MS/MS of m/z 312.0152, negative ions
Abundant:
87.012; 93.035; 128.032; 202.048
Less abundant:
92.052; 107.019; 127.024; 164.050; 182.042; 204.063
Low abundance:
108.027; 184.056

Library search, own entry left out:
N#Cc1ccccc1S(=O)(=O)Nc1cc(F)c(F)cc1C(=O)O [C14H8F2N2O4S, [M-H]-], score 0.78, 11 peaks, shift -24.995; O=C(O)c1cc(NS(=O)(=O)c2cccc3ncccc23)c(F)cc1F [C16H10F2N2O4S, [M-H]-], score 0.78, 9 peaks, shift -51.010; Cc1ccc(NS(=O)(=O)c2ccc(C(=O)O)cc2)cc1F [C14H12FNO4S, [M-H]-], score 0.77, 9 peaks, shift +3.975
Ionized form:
[M-H]-
Neutral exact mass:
313.0220
Possible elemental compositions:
C13H9F2NO4S (+1.4 ppm), C9H9ClN7O2P (-6.1 ppm), C10H11Cl2F2N3O2 (+9.1 ppm), C9H11ClF2N3O3P (+9.6 ppm), C9H5F2N7O2S (+10.0 ppm); 72 CHNOPSFCl formulas within 10 ppm
Proposed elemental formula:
C13H9F2NO4S
From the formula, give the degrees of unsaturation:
9
SMILES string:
O=C(O)c1ccc(S(=O)(=O)Nc2ccc(F)c(F)c2)cc1
Which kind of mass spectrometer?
Bruker timsTOF Pro 2
CE:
60 eV
CCS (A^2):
163.0
